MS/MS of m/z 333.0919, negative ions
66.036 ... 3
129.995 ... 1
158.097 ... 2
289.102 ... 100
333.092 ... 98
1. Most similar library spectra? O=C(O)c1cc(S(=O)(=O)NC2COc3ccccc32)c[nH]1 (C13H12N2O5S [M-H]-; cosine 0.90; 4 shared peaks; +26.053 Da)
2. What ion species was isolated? [M-H]-
3. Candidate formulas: C16H15F5O2 (-0.1 ppm), C16H18N2O4S (+1.3 ppm), C12H25F2O2PS2 (-3.0 ppm), C13H22ClF3O2S (+3.2 ppm), C9H19FN2O10 (-9.6 ppm); 85 CHNOPSFCl formulas within 10 ppm
4. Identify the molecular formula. C16H18N2O4S
5. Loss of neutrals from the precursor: CO2 (carbon dioxide) to 289.102
6. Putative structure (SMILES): c1ccc2c(c1)C(NS(=O)(=O)c1c[nH]c(C(=O)O)c1)CC2(C)C
7. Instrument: Bruker timsTOF Pro 2
8. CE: 20 eV
9. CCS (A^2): 176.4
